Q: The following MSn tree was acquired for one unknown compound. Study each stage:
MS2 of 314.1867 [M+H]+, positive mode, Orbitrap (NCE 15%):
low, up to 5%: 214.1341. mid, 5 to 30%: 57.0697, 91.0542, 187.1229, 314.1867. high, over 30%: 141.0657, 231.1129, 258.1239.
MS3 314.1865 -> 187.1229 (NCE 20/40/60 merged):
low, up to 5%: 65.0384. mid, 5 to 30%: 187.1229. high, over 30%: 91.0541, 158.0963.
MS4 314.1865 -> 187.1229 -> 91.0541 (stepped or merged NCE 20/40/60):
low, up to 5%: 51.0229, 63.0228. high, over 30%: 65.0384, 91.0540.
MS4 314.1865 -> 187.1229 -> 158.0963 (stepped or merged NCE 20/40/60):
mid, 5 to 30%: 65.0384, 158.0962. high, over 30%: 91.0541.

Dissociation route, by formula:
C18H24N3O2+ -(C6H9NO2)-> C12H15N2+ -(C5H8N2)-> C7H7+
C18H24N3O2+ -(C6H9NO2)-> C12H15N2+ -(CH3N)-> C11H12N+
Formula	C18H23N3O2
Smiles	CC(C)(C)OC(=O)N1CC2CC1C(C#N)N2Cc1ccccc1
